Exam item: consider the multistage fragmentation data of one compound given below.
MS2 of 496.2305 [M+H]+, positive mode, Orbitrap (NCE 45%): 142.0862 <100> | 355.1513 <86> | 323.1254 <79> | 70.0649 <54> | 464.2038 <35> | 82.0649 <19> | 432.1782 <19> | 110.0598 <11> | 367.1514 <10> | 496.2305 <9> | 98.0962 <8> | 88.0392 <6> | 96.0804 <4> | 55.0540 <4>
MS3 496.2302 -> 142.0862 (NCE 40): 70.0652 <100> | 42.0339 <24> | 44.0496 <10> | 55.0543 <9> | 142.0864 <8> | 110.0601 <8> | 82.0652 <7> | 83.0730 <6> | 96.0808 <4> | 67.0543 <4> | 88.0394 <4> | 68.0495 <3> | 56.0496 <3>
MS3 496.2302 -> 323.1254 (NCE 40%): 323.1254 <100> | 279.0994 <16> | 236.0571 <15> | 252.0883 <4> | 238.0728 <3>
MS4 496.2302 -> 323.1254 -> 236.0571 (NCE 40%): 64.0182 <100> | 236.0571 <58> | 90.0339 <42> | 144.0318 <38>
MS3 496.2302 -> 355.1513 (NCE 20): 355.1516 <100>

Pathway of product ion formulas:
C24H30N7O5+ -(C17H18N6O3)-> C7H12NO2+
C24H30N7O5+ -(C8H15NO3)-> C16H15N6O2+ -(C4H9NO)-> C12H6N5O+
C24H30N7O5+ -(C7H11NO2)-> C17H19N6O3+
formula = C24H29N7O5
class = Phenylcarbamic acid esters
smiles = COC(=O)Nc1ccc(-c2nc(N3CCOCC3)c3cnn(C4CCN(C(=O)OC)CC4)c3n2)cc1
